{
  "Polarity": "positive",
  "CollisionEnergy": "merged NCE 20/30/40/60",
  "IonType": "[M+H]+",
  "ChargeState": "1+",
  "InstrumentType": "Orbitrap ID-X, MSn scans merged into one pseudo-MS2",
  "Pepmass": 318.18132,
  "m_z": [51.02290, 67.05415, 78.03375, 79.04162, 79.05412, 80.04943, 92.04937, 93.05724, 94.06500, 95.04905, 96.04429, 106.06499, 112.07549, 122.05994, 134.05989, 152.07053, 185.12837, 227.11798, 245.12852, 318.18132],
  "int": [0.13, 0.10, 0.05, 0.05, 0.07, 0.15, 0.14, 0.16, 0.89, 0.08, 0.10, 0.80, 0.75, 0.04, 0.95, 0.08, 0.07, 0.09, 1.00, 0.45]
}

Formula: C17H23N3O3
Groups: amide; pyridine; pyrrolidine
Smiles: CN(C)C(=O)C1CC2OCCC2N1C(=O)CCc1cccnc1
